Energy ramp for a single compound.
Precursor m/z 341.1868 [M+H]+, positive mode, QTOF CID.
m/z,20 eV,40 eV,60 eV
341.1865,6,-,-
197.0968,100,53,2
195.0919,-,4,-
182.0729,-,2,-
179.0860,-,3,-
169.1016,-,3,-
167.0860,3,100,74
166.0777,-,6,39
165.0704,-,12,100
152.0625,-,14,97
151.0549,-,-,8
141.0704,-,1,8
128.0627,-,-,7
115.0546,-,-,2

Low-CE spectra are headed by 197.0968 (C14H13O+); high-CE spectra are headed by 165.0704 (C13H9+).
- From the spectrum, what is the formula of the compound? C20H24N2O3
- Can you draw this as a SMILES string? COc1cc(-c2ccccc2)ccc1CN1CC(OC)CC1C(N)=O
